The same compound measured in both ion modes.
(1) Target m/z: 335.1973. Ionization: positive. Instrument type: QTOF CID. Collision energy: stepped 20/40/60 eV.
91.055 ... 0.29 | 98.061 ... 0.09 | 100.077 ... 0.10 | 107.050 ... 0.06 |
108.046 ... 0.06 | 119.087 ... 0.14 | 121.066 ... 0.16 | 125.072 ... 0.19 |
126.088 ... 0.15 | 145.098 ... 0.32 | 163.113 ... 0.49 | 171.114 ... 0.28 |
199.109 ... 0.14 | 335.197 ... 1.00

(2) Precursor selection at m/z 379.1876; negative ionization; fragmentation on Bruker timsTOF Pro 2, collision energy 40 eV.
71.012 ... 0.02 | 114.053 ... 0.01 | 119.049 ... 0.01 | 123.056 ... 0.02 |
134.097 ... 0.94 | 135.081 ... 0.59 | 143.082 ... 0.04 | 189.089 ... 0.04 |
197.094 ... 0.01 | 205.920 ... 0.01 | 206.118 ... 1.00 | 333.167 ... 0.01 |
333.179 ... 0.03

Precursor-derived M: 334.1900 from 335.1973 as [M+H]+, 334.1894 from 379.1876 as [M+HCOO]-.
- Determine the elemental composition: C18H26N2O4
- Major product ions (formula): from the [M+HCOO]- precursor, 333.179 C18H25N2O4-, 206.118 C12H16NO2-, 143.082 C6H11N2O2-, 135.081 C9H11O-, 134.097 C9H12N-
- Molecular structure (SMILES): CC(Oc1cccc(C(C)C)c1)C(=O)N1CCC(O)(C(N)=O)CC1
